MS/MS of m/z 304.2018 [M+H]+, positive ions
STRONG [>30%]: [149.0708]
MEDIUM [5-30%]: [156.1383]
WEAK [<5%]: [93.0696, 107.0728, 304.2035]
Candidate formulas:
C17H25N3O2 (-0.5 ppm), C12H26ClN7 (+2.3 ppm), C12H25F4N3O (+3.8 ppm); 6 CHNOPSFCl formulas within 5 ppm
So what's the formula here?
C17H25N3O2
What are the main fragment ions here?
156.1383 C9H18NO+; 149.0708 C8H9N2O+
Anyone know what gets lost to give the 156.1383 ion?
C8H8N2O
SMILES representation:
N1(C(=O)NCc2cncc(C)c2)CCCC2(CCOCC2)C1
Instrument:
Orbitrap ID-X
Collision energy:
NCE 45%
